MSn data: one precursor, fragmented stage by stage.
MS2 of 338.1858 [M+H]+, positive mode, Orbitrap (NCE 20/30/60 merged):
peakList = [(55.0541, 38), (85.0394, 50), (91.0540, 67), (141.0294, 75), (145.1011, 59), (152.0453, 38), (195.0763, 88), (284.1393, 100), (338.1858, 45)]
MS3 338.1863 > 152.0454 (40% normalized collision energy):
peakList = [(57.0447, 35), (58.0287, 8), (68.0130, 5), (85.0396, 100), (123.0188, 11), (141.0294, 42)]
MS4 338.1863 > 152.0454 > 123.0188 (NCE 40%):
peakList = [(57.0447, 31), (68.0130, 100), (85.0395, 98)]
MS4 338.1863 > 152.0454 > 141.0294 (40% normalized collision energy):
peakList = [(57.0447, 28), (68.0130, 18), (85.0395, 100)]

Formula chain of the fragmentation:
C20H24N3O2+ -(C14H18)-> C6H6N3O2+ -(CH3N)-> C5H3N2O2+
- Proposed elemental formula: C20H23N3O2
- Connectivity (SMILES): O=C(c1cnc(OCC2CC2)cn1)N1CCCC1Cc1ccccc1
